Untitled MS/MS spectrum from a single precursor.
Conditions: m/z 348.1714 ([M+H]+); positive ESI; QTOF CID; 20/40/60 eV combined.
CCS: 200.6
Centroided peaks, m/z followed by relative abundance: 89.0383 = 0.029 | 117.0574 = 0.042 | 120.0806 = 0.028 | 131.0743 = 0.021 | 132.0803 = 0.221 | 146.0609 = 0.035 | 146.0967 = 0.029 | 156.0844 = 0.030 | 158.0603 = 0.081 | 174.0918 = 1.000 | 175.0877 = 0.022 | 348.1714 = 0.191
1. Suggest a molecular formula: C21H21N3O2
2. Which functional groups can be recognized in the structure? amide; lactam; benzene ring; indole
3. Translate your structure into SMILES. CC(NC(=O)c1cc2ccccc2n1C)c1ccc2c(c1)CCC(=O)N2
